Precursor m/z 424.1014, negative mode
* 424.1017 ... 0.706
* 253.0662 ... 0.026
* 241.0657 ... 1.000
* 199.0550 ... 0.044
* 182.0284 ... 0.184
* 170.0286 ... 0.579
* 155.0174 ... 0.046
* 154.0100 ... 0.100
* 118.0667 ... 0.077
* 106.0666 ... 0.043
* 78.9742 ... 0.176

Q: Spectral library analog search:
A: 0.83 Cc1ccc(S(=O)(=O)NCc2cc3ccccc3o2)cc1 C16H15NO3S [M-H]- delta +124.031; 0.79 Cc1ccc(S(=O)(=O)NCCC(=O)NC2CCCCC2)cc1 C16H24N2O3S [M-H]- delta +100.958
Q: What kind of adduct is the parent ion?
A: [M-H]-
Q: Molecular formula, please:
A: C18H23N3O5S2
Q: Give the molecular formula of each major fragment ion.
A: 182.0284 C8H8NO2S-, 170.0286 C7H8NO2S-, 78.9742 HNO2S-
Q: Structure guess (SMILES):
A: Cc1ccc(S(=O)(=O)NCCC(=O)NCCc2ccc(S(N)(=O)=O)cc2)cc1
Q: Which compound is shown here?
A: 3-(4-methylbenzenesulfonamido)-N-[2-(4-sulfamoylphenyl)ethyl]propanamide
Q: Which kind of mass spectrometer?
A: Bruker timsTOF Pro 2
Q: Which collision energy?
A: 20/40/60 eV combined
Q: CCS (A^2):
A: 193.7
